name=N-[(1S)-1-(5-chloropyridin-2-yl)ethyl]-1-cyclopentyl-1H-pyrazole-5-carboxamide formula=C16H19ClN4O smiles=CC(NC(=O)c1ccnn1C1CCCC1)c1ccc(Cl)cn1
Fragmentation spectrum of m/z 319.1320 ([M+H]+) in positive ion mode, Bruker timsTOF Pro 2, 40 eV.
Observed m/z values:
- MZ 163.087 INT 8
- MZ 140.027 INT 98
- MZ 112.051 INT 3
- MZ 111.995 INT 4
- MZ 104.050 INT 4
- MZ 95.025 INT 100
